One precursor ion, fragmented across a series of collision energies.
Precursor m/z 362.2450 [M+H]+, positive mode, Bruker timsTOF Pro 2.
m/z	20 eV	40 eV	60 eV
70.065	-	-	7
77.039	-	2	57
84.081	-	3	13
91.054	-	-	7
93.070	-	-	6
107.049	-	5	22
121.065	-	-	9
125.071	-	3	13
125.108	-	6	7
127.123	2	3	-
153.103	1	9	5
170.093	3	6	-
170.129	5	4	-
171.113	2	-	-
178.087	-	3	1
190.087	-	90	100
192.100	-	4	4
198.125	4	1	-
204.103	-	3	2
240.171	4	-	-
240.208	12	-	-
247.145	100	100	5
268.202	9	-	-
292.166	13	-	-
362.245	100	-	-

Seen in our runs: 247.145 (C14H19N2O2+) tops the low-energy scan, 190.087 (C11H12NO2+) tops the high-energy scan.
FRAGMENTS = 292.166 C15H22N3O3+, 247.145 C14H19N2O2+, 240.208 C13H26N3O+, 190.087 C11H12NO2+, 125.071 C6H9N2O+, 107.049 C7H7O+, 84.081 C5H10N+, 77.039 C6H5+
FORMULA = C20H31N3O3
SMILES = CCC(C)(C)NC(=O)C(C)N1CCCN(C(=O)Oc2ccccc2)CC1
